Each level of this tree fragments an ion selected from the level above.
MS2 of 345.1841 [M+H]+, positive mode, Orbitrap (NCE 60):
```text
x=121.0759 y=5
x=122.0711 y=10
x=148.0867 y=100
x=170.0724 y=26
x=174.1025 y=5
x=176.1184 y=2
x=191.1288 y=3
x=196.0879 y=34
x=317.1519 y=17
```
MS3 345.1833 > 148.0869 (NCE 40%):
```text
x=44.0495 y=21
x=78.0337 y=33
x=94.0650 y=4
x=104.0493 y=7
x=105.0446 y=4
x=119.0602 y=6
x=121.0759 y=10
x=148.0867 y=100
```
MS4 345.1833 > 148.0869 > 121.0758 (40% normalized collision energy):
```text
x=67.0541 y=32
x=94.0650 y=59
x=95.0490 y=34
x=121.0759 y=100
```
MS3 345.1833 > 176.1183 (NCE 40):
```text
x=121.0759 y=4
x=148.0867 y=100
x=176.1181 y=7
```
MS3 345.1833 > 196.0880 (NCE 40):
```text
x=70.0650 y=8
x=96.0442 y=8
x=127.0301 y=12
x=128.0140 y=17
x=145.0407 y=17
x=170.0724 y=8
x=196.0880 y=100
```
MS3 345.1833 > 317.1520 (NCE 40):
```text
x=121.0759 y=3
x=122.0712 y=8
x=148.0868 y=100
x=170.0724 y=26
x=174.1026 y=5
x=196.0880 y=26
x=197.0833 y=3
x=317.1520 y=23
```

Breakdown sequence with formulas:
C17H22FN6O+ -(C9H12FN3O)-> C8H10N3+ -(CHN)-> C7H9N2+
C17H22FN6O+ -(C7H8FN3O)-> C10H14N3+
C17H22FN6O+ -(C8H11N3)-> C9H11FN3O+
C17H22FN6O+ -(C2H4)-> C15H18FN6O+
Formula: C17H21FN6O
Smiles: Cc1nc(N2CCN(c3cc(C4CCC4)ncn3)CC2)[nH]c(=O)c1F
Name: 2-[4-(6-cyclobutylpyrimidin-4-yl)piperazin-1-yl]-5-fluoro-6-methyl-3,4-dihydropyrimidin-4-one
